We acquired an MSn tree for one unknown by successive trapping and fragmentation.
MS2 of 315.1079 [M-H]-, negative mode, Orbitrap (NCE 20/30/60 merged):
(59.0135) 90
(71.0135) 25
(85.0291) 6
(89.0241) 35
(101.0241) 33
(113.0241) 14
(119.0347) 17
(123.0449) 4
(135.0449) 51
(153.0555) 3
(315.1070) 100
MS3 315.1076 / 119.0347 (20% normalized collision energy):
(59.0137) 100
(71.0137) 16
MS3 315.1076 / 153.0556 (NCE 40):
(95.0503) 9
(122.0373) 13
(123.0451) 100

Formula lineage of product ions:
C14H19O8-, minus C10H12O4 gives C4H7O4-
C14H19O8-, minus C6H10O5 gives C8H9O3-
- Formula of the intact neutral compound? C14H20O8
- NP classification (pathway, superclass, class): Shikimates and Phenylpropanoids > Phenylethanoids (C6-C2) > Phenylethanoids
- What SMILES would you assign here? OCC1OC(OCCc2ccc(O)c(O)c2)C(O)C(O)C1O
- What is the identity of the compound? dopaol beta-D-glucoside
